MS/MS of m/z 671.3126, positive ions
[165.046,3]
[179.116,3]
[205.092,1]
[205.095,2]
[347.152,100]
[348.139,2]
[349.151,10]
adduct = [2M+Na]+
formula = C15H24N4O2S
smiles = Cc1nc(CNC(=O)NCCC(=O)NC2CCCC2)sc1C
instrument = Bruker timsTOF Pro 2
collision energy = 40 eV
ccs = 258.8
